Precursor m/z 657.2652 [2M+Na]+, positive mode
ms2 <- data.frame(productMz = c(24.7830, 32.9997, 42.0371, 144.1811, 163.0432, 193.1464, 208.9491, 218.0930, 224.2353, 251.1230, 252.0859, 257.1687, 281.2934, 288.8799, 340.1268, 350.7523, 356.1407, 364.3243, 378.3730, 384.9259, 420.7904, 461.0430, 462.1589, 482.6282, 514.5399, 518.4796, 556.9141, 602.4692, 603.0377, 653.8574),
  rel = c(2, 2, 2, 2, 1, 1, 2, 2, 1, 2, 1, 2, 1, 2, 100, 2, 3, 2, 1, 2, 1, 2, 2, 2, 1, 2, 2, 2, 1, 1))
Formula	C16H19N3O4
Groups	carboxylic acid; amide; methoxy; benzene ring; pyrazole
Smiles	COc1ccc(NC(=O)CCn2nc(C)cc2C)c(C(=O)O)c1
Instrument	Bruker timsTOF Pro 2
Collision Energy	20 eV
Ccs	237.0
